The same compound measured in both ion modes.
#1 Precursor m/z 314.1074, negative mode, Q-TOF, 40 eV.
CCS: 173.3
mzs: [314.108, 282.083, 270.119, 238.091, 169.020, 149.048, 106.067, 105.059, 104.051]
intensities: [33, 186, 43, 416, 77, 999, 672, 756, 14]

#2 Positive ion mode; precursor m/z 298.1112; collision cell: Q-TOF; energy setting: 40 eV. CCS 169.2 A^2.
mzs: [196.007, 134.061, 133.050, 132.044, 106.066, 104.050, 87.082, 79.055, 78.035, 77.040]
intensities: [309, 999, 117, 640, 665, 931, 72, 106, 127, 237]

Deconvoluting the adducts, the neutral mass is 315.1147 from 314.1074 as [M-H]-; 315.1145 from 298.1112 as [M+H-H2O]+.
Question: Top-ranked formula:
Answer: C14H21NO5S
Question: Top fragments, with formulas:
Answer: from the [M-H]- precursor, 282.083 C13H16NO4S-, 238.091 C12H16NO2S-, 149.048 C8H7NO2-, 106.067 C7H8N-, 105.059 C7H7N-
Question: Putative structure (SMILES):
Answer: COC(CS(=O)(=O)Nc1ccc(C(=O)O)c(C)c1)C(C)C
